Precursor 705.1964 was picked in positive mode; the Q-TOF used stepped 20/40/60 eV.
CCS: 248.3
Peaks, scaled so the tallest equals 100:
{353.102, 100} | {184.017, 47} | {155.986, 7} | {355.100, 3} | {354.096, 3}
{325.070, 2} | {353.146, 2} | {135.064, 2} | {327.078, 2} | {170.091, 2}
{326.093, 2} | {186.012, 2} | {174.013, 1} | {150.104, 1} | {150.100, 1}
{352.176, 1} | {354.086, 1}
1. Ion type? [2M+H]+
2. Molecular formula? C15H17ClN4O4
3. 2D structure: C1(NC(=O)c2cnc(OCC)c(Cl)c2)COCC1Oc1cn[nH]c1
